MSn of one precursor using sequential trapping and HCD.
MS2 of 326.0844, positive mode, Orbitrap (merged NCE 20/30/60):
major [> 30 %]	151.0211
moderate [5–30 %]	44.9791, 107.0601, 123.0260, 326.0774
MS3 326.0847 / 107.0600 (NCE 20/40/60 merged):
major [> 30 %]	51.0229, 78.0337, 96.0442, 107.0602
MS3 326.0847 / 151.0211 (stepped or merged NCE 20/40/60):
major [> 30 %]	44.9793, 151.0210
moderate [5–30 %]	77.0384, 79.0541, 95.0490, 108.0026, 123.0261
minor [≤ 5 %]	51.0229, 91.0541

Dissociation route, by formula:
C18H16NO3S+, minus C10H9NO2 gives C8H7OS+
Question: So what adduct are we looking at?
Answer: [M+H]+
Question: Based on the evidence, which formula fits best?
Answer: C18H15NO3S
Question: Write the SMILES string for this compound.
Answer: CSc1ccccc1C(=O)OCc1cc(-c2ccccc2)on1
